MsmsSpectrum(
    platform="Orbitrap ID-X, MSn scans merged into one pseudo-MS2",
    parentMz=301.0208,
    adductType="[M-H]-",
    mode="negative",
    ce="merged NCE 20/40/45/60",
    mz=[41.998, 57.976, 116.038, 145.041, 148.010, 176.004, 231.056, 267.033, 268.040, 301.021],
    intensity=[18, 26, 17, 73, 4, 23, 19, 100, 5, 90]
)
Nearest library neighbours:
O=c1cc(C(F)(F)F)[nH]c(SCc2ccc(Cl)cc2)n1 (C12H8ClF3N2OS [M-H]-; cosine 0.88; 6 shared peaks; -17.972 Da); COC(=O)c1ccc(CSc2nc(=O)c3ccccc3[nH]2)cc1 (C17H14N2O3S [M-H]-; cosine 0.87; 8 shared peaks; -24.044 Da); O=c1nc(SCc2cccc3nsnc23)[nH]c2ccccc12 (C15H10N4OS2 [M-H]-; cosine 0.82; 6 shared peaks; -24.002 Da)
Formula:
C15H11ClN2OS
Please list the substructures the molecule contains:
thioether; benzene ring; pyrimidine; aryl chloride
Report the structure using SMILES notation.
C(Sc1nc(=O)c2ccccc2[nH]1)c1cccc(Cl)c1
